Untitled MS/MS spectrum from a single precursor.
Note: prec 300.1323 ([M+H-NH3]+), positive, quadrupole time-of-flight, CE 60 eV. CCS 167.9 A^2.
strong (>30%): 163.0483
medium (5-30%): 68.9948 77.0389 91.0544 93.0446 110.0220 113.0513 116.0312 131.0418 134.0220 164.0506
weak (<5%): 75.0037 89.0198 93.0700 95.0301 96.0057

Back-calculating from [M+H-NH3]+, 300.1323 + 16.0193 yields a neutral mass of 316.1516 Da.
39 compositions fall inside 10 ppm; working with C14H19F3N4O (+1.5 ppm; RDBE 6).
Interpretation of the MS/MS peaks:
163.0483 C6H6F3N2+, loss of C8H11NO
113.0513 C5H6FN2+, loss of C9H11F2NO
91.0544 C7H7+, loss of C7H10F3N3O
77.0389 C6H5+, loss of C8H12F3N3O
68.9948 CF3+, loss of C13H17N3O
The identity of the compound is FC(F)(F)c1cc(CNC(=O)C2CC3CC(N)C3C2)n(C)n1, formula C14H19F3N4O.
